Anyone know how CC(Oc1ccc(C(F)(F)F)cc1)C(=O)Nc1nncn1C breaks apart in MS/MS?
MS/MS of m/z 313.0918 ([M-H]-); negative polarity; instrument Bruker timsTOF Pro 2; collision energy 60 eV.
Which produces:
73.009	12
93.015	6
95.025	8
121.009	80	C7H2FO-
141.016	44	C7H3F2O-
145.021	13
161.022	100	C7H4F3O-
165.027	11
185.033	38
